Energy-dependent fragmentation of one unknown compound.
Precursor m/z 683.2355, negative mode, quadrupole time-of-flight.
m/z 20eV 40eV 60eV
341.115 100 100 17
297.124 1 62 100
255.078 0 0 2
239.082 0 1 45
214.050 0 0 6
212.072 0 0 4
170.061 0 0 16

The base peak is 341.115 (C18H17N2O5-) when the collision energy is low and 297.124 (C17H17N2O3-) when it is high.
ADDUCT	[2M-H]-
FRAGMENTS	341.115 C18H17N2O5-; 297.124 C17H17N2O3-; 239.082 C14H11N2O2-; 170.061 C11H8NO-
FORMULA	C18H18N2O5
NAME	2-{4-[4-(pyridin-3-yloxy)benzoyl]morpholin-3-yl}acetic acid
SMILES	O=C(O)CC1COCCN1C(=O)c1ccc(Oc2cccnc2)cc1
